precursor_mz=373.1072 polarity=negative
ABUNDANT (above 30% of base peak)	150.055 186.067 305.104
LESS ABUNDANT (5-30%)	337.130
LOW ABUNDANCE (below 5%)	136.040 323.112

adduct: [M+Cl]-
neutral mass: 338.1379
formula: C18H18N4O3
precursor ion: C18H18ClN4O3-
neutral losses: ClH (hydrogen chloride) to 337.130
groups: ester, amide, methoxy, secondary amine, benzene ring, imidazole
smiles: COC(=O)c1ccccc1NC(=O)CNCn1cnc2ccccc21
instrument: Orbitrap ID-X
collision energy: NCE 20%
